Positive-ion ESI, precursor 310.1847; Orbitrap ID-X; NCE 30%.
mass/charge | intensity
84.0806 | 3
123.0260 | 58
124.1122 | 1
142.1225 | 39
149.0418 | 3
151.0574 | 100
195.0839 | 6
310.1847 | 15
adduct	[M+H]+
candidate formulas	C12H22F3N5O (-0.7 ppm), C10H27N7S2 (+1.6 ppm), C15H21F2N5 (+3.0 ppm), C17H27NO2S (+3.8 ppm), C13H27NO7 (-4.3 ppm); 8 CHNOPSFCl formulas within 5 ppm
formula	C17H27NO2S
smiles	Cc1ccc(SCCOCCN2CC(C)OC(C)C2)cc1
